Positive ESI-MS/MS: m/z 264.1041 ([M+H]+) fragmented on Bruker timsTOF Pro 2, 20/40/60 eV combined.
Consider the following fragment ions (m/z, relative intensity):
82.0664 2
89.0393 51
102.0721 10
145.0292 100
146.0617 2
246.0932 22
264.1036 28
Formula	C14H14FNO3
Smiles	O=C(c1cc2ccccc2o1)N1CC(F)CC1CO
Name	[(2S,4S)-1-(1-benzofuran-2-carbonyl)-4-fluoropyrrolidin-2-yl]methanol
